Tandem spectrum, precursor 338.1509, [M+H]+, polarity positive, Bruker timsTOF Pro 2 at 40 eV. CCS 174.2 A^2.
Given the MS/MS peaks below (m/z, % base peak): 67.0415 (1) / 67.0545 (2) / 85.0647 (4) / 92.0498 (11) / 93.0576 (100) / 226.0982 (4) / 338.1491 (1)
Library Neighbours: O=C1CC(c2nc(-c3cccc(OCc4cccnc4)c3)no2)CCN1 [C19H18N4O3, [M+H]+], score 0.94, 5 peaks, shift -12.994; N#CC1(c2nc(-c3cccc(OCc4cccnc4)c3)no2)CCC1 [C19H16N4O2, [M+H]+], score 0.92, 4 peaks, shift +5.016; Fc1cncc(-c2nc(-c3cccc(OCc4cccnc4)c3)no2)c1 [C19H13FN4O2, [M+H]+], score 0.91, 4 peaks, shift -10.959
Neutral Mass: 337.1426
Formula: C19H19N3O3
Fragments: 226.0982 C13H12N3O+; 93.0576 C6H7N+; 92.0498 C6H6N+; 85.0647 C5H9O+
Rdbe: 12
Groups: benzene ring; pyridine
Smiles: c1cncc(COc2cccc(-c3noc(C4CCOCC4)n3)c2)c1
Name: 3-({3-[5-(oxan-4-yl)-1,2,4-oxadiazol-3-yl]phenoxy}methyl)pyridine
